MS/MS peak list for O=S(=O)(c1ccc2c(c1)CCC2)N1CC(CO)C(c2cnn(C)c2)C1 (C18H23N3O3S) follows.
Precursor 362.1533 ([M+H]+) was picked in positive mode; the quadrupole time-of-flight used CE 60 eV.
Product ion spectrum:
msms = [(80.0500, 58, "C5H6N+"), (83.0613, 41, "C4H7N2+"), (91.0549, 466, "C7H7+"), (93.0577, 61, "C6H7N+"), (94.0657, 160, "C6H8N+"), (95.0614, 373, "C5H7N2+"), (105.0453, 58, "C6H5N2+"), (109.0767, 66, "C6H9N2+"), (115.0548, 999, "C9H7+"), (117.0705, 838, "C9H9+"), (121.0767, 286, "C7H9N2+"), (133.0762, 68, "C8H9N2+"), (135.0926, 67, "C8H11N2+"), (139.0873, 505, "C7H11N2O+"), (145.0767, 70, "C9H9N2+"), (150.1033, 61, "C8H12N3+")]
CCS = 191.2
